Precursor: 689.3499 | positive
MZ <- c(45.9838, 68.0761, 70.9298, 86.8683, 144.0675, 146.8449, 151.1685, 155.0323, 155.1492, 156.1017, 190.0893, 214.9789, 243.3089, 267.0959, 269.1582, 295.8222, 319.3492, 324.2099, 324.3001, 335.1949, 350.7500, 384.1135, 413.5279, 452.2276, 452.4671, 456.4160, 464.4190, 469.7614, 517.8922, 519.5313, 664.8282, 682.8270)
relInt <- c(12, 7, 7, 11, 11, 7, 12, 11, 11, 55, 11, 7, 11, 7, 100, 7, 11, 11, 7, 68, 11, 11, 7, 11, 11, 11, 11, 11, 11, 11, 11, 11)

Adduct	[2M+Na]+
Formula	C16H23N5O3
Groups	amide
Smiles	Cc1nocc1C(=O)NC1CCCCC1Cc1nn(C)c(=O)n1C
Instrument	Bruker timsTOF Pro 2
Collision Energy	stepped 20/40/60 eV
Ccs	243.6
